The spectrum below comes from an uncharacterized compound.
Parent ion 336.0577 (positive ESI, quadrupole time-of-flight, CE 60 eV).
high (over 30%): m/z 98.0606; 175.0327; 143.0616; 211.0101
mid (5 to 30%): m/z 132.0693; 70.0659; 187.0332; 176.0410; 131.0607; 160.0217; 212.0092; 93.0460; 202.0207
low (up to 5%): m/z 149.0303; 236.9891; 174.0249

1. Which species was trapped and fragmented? [M+H]+
2. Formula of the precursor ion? C15H15ClN3O2S+
3. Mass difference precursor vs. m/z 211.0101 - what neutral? C6H7NO2
4. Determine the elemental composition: C15H14ClN3O2S
5. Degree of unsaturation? 10
6. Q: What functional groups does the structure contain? amide, lactam, pyridine, thiophene, aryl chloride
7. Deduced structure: O=C(CN1CCCC1=O)Nc1cccnc1-c1ccc(Cl)s1
8. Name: N-[2-(5-chlorothiophen-2-yl)pyridin-3-yl]-2-(2-oxopyrrolidin-1-yl)acetamide
